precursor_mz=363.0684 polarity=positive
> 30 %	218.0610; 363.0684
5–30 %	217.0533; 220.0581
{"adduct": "[M+H]+", "formula": "C16H15ClN4O2S", "groups": "aniline nitrogen; sulfonamide; benzene ring; pyridine; pyrazole; aryl chloride", "smiles": "c1(CN(c2ccc(Cl)cc2)S(=O)(=O)c2cnn(C)c2)cccnc1", "instrument": "Bruker timsTOF Pro 2", "collision_energy": "20 eV", "ccs": "185.7"}
